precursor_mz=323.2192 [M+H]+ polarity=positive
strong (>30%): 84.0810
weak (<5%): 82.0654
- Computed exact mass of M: 322.2117
- What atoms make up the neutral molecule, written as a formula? C15H26N6O2
- double_bond_equivalents: 6
- SMILES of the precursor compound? CN(C)c1noc(CN2CCN(C(=O)C3CCCN3C)CC2)n1
- Instrument: Bruker timsTOF Pro 2
- Energy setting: 40 eV
- CCS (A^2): 180.3
